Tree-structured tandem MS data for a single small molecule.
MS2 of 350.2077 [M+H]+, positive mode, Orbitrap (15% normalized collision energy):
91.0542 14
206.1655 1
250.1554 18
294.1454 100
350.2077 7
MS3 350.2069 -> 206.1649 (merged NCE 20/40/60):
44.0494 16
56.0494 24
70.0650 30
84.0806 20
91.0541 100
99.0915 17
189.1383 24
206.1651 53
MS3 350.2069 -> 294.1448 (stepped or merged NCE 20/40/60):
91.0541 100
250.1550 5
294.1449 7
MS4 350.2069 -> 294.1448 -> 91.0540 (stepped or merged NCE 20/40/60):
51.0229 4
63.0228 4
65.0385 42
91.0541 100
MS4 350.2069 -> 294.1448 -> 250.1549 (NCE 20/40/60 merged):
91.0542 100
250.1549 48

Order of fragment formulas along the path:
C18H28N3O4+ -(C6H8O4)-> C12H20N3+
C18H28N3O4+ -(C4H8)-> C14H20N3O4+ -(C7H13N3O4)-> C7H7+
C18H28N3O4+ -(C4H8)-> C14H20N3O4+ -(CO2)-> C13H20N3O2+
State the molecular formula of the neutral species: C18H27N3O4. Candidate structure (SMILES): O(C(=O)N1CCC(NC(=O)OCc2ccccc2)C(N)C1)C(C)(C)C.
